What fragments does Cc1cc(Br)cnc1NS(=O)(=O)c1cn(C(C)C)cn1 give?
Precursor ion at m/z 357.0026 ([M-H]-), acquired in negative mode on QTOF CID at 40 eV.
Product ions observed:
mass/charge	Rel. Int.	Annotation
63.962	2	O2S-
78.919	9	Br-
109.077	73	C6H9N2-
173.039	100	C6H9N2O2S-
314.952	2
357.001	18	C12H14BrN4O2S-
Collision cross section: 177.2
